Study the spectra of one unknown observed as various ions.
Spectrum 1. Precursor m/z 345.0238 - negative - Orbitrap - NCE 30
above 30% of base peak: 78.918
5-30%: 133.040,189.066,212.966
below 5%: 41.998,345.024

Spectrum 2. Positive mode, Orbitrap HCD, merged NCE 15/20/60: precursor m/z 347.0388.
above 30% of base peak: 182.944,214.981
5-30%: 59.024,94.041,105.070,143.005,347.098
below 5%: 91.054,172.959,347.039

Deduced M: 346.0311 from 345.0238 as [M-H]-; 346.0315 from 347.0388 as [M+H]+.
Question: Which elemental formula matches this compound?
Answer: C16H15BrN2O2
Question: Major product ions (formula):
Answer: from the [M+H]+ precursor, 214.981 C7H8BrN2O+, 182.944 C7H4BrO+, 105.070 C8H9+, 91.054 C7H7+, 59.024 CH3N2O+
Question: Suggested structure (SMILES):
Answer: O=C(CCc1ccccc1)NNC(=O)c1ccccc1Br
Question: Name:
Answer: 2-bromo-N'-(3-phenylpropanoyl)benzohydrazide
